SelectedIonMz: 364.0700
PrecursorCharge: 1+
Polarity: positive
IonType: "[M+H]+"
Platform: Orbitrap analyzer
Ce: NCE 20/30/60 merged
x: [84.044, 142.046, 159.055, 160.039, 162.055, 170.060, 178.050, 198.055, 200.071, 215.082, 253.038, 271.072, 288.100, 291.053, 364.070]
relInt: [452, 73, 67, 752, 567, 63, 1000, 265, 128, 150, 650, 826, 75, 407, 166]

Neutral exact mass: 363.0622
Which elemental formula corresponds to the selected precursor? C16H15ClN3O5+
Annotate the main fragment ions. 291.053 C14H12ClN2O3+; 271.072 C14H11N2O4+; 253.038 C11H10ClN2O3+; 215.082 C12H11N2O2+; 198.055 C12H8NO2+; 162.055 C9H8NO2+; 160.039 C9H6NO2+; 84.044 C4H6NO+
Peak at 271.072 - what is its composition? C14H11N2O4+
Precursor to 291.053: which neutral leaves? C2H3NO2
What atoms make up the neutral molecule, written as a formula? C16H14ClN3O5
How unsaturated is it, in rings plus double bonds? 11
Which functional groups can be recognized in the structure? amide; imide; benzene ring
Compound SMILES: c1ccc2c(c1CNC(=O)CCl)C(=O)N(C1CCC(=O)NC1=O)C2=O
What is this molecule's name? TNF-alpha-IN-1
